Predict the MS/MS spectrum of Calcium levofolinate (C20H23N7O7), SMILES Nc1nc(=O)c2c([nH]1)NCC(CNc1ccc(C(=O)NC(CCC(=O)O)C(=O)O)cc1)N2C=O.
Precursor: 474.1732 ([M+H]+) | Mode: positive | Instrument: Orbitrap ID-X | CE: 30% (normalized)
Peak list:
208.083 46 C8H10N5O2+
299.125 80 C14H15N6O2+
317.135 34
327.120 999 C15H15N6O3+
345.130 39 C15H17N6O4+
